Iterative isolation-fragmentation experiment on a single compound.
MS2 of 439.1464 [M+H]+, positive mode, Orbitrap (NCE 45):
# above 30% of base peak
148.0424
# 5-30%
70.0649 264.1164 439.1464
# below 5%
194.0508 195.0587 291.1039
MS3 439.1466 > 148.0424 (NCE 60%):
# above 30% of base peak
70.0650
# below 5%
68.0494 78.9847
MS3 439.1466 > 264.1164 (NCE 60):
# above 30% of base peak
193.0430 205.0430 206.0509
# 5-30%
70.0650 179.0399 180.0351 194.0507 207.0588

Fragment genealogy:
C19H27N4O4S2+ -(C14H17N3O2S)-> C5H10NO2S+
C19H27N4O4S2+ -(C6H9NO3S)-> C13H18N3OS+
Neutral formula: C19H26N4O4S2. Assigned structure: COc1ccc(C)c2sc(N3CCN(C(=O)C4CCCN4S(C)(=O)=O)CC3)nc12.
